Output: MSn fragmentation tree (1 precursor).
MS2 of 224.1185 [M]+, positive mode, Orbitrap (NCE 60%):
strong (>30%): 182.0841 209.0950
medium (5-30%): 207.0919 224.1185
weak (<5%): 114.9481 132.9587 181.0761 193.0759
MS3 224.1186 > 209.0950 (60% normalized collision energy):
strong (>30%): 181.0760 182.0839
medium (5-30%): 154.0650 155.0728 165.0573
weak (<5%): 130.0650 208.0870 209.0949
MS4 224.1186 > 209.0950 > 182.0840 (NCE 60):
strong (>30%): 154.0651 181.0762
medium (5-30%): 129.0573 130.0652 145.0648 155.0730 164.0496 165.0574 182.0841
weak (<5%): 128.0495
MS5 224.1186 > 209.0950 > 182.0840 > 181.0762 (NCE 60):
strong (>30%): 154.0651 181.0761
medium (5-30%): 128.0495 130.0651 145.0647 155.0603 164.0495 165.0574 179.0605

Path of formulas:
C14H14N3+ -(CH3)-> C13H11N3+ -(CHN)-> C12H10N2+ -(H)-> C12H9N2+
Q: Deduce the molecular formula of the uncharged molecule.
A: C14H14N3+
Q: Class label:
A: Quinolines and derivatives / Benzoquinolines
Q: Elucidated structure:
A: C[n+]1c2cc(N)ccc2cc2ccc(N)cc21
Q: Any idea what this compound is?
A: 3,6-Diamino-10-methylacridinium
